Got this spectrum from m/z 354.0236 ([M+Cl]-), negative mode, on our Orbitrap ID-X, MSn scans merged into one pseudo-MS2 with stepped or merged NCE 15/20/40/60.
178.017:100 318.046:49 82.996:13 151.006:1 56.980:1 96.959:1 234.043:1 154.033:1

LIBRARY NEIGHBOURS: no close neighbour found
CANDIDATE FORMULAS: C11H4F3N9 (+0.1 ppm), C11H13NO10 (+0.8 ppm), C15H14ClN3OS (-1.3 ppm), C12H17NO5S2 (-1.9 ppm), C10H8F3N5O4 (+4.3 ppm); 35 CHNOPSFCl formulas within 5 ppm
FORMULA: C15H14ClN3OS
FRAGMENTS: 178.017 C8H5ClN3-, 82.996 C4H3S-
SMILES: OC(CCNc1ncnc2ccc(Cl)cc12)c1ccsc1
